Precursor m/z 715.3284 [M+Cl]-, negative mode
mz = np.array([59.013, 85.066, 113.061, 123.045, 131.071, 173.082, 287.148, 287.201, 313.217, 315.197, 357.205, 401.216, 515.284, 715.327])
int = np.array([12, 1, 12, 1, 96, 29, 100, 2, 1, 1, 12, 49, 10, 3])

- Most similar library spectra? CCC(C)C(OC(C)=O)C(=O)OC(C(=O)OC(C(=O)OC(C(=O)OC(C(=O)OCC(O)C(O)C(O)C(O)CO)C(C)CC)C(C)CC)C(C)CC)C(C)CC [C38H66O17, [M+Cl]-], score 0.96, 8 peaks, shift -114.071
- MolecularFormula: C32H56O15
- Which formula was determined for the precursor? C32H56ClO15-
- Formula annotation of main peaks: 401.216 C20H33O8-; 287.148 C14H23O6-; 131.071 C6H11O3-
- Degree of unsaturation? 5
- Into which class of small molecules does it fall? Depsipeptides
- Propose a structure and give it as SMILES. CCC(C)C(OC(C)=O)C(=O)OC(C(=O)OC(C(=O)OC(C(=O)OCC(O)C(O)C(O)C(O)CO)C(C)CC)C(C)CC)C(C)CC
- MS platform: Orbitrap ID-X
- Collision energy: NCE 20/30/60 merged
